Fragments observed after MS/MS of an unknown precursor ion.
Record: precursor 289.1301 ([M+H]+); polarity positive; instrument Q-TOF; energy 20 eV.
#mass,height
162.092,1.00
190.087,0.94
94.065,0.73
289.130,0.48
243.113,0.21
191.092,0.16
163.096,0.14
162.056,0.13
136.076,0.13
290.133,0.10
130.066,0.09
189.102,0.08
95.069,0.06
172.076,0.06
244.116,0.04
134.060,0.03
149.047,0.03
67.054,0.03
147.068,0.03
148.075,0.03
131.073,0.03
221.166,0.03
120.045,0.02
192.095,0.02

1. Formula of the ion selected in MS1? C14H17N4O3+
2. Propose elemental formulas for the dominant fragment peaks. 190.087 C11H12NO2+; 162.092 C10H12NO+; 94.065 C6H8N+
3. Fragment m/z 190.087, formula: C11H12NO2+
4. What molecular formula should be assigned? C14H16N4O3
5. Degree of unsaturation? 9
6. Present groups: lactam, alcohol, methoxy, benzene ring
7. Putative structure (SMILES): COc1ccccc1N1CCC(n2cc(CO)nn2)C1=O
8. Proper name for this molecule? 3-[4-(hydroxymethyl)-1H-1,2,3-triazol-1-yl]-1-(2-methoxyphenyl)pyrrolidin-2-one
